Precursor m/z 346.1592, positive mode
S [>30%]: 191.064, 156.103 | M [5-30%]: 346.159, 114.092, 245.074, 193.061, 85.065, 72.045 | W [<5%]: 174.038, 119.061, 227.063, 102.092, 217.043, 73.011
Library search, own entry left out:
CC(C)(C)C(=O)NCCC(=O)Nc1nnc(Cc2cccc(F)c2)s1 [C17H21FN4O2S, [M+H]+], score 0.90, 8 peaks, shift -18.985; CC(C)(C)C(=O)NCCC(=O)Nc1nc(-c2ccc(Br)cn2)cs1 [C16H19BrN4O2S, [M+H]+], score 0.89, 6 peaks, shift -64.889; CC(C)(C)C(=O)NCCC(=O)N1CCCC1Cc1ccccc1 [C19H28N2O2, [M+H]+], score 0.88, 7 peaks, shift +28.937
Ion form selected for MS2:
[M+H]+
Which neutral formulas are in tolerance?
C18H23N3O2S (+2.4 ppm), C15H27N3O2S2 (-7.4 ppm), C16H22F3N3S (+9.5 ppm); 58 CHNOPSFCl formulas within 10 ppm
Give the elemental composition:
C18H23N3O2S
Structure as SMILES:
c1sc(-c2cccc(NC(=O)CCNC(=O)C(C)(C)C)c2)nc1C
Instrument:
Bruker timsTOF Pro 2
CE:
stepped 20/40/60 eV
Collision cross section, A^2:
178.4
